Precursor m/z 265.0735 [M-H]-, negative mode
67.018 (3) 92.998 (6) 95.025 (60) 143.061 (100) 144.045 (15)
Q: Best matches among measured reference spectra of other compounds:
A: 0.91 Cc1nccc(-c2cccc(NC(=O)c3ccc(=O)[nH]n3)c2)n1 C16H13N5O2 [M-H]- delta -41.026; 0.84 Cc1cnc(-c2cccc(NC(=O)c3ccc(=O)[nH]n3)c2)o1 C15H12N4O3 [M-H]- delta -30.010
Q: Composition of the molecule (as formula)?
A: C14H10N4O2
Q: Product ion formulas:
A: 143.061 C9H7N2-; 95.025 C4H3N2O-
Q: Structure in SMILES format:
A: O=C(Nc1cccc2cccnc12)c1ccc(=O)[nH]n1
Q: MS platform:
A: Bruker timsTOF Pro 2
Q: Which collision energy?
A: 40 eV
Q: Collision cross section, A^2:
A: 164.7
